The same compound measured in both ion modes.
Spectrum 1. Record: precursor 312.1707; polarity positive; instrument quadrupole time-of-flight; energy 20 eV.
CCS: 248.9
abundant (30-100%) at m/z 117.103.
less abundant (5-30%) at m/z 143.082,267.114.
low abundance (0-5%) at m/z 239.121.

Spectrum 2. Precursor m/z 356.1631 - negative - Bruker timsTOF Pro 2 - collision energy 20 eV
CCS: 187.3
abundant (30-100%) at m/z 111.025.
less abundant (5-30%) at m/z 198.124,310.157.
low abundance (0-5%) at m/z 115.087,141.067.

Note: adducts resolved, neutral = 311.1634 from 312.1707 as [M+H]+; 311.1649 from 356.1631 as [M+HCOO]-.
Anyone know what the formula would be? C15H22FN3O3. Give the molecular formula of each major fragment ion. from the [M+HCOO]- precursor, 310.157 C15H21FN3O3-; 198.124 C9H16N3O2-; 141.067 C6H9N2O2-; 115.087 C5H11N2O-; 111.025 C6H4FO-. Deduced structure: O(CC(C)NC(=O)NC(C)C(=O)NCC)c1ccc(F)cc1.
